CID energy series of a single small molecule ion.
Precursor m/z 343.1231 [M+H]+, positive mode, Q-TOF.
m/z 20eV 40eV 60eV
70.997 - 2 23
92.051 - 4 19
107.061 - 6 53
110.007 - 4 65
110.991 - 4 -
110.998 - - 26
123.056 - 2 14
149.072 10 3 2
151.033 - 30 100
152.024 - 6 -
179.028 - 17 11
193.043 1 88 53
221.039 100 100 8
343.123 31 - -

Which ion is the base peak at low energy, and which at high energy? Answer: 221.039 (C10H9N2O2S+) and 151.033 (C7H7N2S+), respectively.
FRAGMENTS: 221.039 C10H9N2O2S+; 193.043 C9H9N2OS+; 179.028 C8H7N2OS+; 151.033 C7H7N2S+; 110.007 C5H4NS+; 107.061 C6H7N2+; 92.051 C6H6N+
FORMULA: C17H18N4O2S
SMILES: Cc1nc(-c2c(C)noc2C)sc1C(=O)N(C)Cc1ccccn1
NAME: 2-(3,5-dimethyl-1,2-oxazol-4-yl)-N,4-dimethyl-N-[(pyridin-2-yl)methyl]-1,3-thiazole-5-carboxamide
